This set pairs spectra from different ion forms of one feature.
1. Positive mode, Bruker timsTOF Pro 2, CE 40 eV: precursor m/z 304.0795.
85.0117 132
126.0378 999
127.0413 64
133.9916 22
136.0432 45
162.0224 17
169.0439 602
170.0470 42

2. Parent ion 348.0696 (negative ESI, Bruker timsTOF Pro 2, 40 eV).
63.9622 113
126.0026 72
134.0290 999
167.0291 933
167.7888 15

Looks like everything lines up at 303.0722 from 304.0795 as [M+H]+, 303.0714 from 348.0696 as [M+HCOO]- neutral.
1. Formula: C11H17N3O3S2
2. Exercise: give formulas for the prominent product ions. from the [M+H]+ precursor, 169.0439 C7H9N2OS+; 136.0432 C4H10NO2S+; 126.0378 C6H8NS+; 85.0117 C4H5S+
3. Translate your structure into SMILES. Cc1nc(CCNC(=O)N2CCS(=O)(=O)CC2)cs1
4. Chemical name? N-[2-(2-methyl-1,3-thiazol-4-yl)ethyl]-1,1-dioxo-1lambda6-thiomorpholine-4-carboxamide
